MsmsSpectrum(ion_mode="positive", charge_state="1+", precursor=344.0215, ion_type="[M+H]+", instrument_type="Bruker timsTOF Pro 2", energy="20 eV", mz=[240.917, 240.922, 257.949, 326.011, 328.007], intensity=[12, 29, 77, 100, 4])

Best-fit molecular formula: C10H13BrF3N3O2
Observed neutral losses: H2O (water) to 326.011
Output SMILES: CCC(O)C(C)NC(=O)c1n[nH]c(C(F)(F)F)c1Br
